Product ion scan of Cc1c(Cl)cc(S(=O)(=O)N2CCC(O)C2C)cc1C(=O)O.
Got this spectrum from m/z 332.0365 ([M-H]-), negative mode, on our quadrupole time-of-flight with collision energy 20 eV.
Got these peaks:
Large (over 30%)	260.016 [C10H11ClNO3S-] / 288.047 [C12H15ClNO3S-]
Medium (5 to 30%)	188.979 [C7H6ClO2S-] / 332.037 [C13H15ClNO5S-]
Small (up to 5%)	203.989 [C7H7ClNO2S-]
Collision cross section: 167.9
